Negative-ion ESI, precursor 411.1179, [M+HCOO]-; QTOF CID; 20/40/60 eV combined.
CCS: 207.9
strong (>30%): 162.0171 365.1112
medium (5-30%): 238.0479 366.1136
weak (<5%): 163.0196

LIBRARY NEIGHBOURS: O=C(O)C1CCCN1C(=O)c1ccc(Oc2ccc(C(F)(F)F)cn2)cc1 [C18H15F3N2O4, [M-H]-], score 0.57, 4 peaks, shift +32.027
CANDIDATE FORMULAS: C18H17F3N2O3 (+1.6 ppm), C8H24ClFN8OS2 (+2.7 ppm), C15H18N4O7 (+5.9 ppm), C12H20ClFN6O4 (-5.9 ppm), C19H24FO2PS (-5.9 ppm); 117 CHNOPSFCl formulas within 10 ppm
FORMULA: C18H17F3N2O3
NAME: N-(oxan-4-yl)-4-{[5-(trifluoromethyl)pyridin-2-yl]oxy}benzamide
SMILES: O=C(NC1CCOCC1)c1ccc(Oc2ccc(C(F)(F)F)cn2)cc1
